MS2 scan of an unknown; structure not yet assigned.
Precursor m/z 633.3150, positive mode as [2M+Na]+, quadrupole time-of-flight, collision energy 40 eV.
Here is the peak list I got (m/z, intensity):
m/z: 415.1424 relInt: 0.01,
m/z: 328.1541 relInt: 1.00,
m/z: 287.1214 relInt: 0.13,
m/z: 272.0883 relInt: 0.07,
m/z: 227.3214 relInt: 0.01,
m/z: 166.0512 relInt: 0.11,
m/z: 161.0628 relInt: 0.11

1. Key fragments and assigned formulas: 272.0883 C13H15NNaO4+
2. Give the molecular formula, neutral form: C17H23NO4
3. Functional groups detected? amide, alcohol, methoxy, benzene ring, piperidine
4. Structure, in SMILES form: C(=C)COc1ccccc1C(=O)N1CCC(CO)(OC)CC1
